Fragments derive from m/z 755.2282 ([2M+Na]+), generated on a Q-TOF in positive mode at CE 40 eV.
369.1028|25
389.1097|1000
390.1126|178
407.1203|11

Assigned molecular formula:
C18H17F3N2O3
